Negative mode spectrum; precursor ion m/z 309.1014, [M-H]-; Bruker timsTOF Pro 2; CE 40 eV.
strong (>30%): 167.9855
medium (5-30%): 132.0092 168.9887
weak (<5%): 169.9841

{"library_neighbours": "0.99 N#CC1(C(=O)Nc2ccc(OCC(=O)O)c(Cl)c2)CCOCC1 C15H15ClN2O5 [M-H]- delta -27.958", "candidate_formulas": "C15H19ClN2O3 (+0.8 ppm), C11H17F3N4OS (+3.7 ppm), C8H15F5N4O3 (+7.2 ppm); 44 CHNOPSFCl formulas within 10 ppm", "formula": "C15H19ClN2O3", "smiles": "CC(C)Oc1ccc(NC(=O)C2CCCC(=O)N2)c(Cl)c1"}
